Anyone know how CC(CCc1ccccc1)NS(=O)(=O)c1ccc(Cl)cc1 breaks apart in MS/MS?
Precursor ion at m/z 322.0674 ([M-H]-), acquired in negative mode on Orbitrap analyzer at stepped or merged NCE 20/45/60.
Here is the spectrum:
322.0675;100 [C16H17ClNO2S-],189.9732;40 [C6H5ClNO2S-],63.9620;17 [O2S-],126.0112;13,174.9623;13 [C6H4ClO2S-],152.0273;6,64.9697;4 [HO2S-],126.9947;3
